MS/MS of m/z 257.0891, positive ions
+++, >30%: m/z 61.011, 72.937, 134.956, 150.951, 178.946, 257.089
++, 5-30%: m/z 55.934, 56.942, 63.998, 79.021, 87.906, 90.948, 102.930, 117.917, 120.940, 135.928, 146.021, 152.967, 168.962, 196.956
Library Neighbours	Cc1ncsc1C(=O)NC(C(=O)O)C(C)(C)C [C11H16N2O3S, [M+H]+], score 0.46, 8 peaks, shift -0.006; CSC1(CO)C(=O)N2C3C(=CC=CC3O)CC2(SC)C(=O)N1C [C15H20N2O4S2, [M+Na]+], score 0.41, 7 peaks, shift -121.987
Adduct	[M+Na]+
Neutral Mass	234.1004
Formula	C12H14N2O3
Smiles	O=C(O)C1CCCN(C(=O)c2ccccn2)C1
Name	1-(pyridine-2-carbonyl)piperidine-3-carboxylic acid
Instrument	Orbitrap ID-X, MSn scans merged into one pseudo-MS2
Collision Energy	stepped or merged NCE 20/30/40/60
